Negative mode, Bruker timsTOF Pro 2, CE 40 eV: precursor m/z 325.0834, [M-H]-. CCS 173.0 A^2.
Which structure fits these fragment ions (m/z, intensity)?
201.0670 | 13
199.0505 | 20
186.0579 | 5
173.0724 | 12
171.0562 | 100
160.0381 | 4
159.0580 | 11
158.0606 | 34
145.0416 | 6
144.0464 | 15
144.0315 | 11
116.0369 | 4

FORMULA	C17H14N2O5
SMILES	O=C1c2ccccc2N2C(=O)CCC2(C(=O)O)N1Cc1ccco1
